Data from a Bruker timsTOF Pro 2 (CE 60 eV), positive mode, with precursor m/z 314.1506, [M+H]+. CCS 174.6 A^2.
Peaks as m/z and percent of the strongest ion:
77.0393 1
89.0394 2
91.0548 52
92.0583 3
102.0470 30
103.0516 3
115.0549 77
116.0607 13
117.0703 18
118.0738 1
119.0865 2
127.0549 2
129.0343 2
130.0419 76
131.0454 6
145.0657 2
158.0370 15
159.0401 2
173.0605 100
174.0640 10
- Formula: C17H19N3O3
- Identify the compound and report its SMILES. c1(C)nc(C(C)(C)NC(=O)c2coc3ccc(CC)cc23)no1
